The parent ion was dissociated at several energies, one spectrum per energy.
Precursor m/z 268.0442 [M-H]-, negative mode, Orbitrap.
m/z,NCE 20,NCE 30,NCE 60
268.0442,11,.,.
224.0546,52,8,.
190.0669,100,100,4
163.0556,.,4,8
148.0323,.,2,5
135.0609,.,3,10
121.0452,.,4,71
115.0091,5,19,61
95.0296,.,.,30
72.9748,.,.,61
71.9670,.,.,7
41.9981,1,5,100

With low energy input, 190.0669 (C11H9FNO-) is the prominent product ion; with high energy input, 41.9981 (CNO-) is.
formula	C12H12FNO3S
smiles	O=C(O)C1CSC(Cc2ccc(F)cc2)C(=O)N1
